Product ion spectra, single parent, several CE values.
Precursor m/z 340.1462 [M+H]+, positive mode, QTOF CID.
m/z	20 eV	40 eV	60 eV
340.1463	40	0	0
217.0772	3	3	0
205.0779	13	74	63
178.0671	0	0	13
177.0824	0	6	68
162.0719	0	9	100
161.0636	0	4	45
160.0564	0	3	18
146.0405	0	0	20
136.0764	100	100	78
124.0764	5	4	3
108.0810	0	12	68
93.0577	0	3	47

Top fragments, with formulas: 205.0779 C11H10FN2O+, 177.0824 C10H10FN2+, 162.0719 C10H9FN+, 161.0636 C10H8FN+, 160.0564 C10H7FN+, 146.0405 C9H5FN+, 108.0810 C7H10N+, 93.0577 C6H7N+. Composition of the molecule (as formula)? C19H18FN3O2. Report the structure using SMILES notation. c1(C)cc(C)[nH]c(=O)c1CNC(=O)c1cc(C)nc2cc(F)ccc12. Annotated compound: N-[(4,6-dimethyl-2-oxo-1,2-dihydropyridin-3-yl)methyl]-7-fluoro-2-methylquinoline-4-carboxamide.
